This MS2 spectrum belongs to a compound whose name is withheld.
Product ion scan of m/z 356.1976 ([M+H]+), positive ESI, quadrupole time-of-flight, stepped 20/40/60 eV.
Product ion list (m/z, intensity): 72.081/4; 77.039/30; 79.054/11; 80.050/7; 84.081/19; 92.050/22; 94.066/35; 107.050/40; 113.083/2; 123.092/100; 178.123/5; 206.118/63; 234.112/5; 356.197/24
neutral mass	355.1896
fragments	206.118 C12H16NO2+, 123.092 C7H11N2+, 107.050 C7H7O+
formula	C20H25N3O3
rdbe	10
groups	amide, benzene ring, pyridine
smiles	CC(C)C(NC(=O)COc1ccccc1)C(=O)N(C)Cc1cccnc1
